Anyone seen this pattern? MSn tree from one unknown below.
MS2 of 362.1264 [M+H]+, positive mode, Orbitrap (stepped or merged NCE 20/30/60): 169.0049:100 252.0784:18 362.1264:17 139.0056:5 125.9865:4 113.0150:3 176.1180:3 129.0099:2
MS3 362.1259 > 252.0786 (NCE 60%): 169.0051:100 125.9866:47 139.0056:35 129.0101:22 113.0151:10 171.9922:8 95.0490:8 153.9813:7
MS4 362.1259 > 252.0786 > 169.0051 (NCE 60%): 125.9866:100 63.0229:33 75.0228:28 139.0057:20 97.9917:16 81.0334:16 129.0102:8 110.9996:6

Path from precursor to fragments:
C18H21ClN3O3+ -(C5H6N2O)-> C13H15ClNO2+ -(C5H9N)-> C8H6ClO2+
Molecular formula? C18H20ClN3O3. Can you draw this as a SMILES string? Cc1ccc(OCC2CCN(C(=O)c3cc(Cl)ccc3OC)C2)nn1.
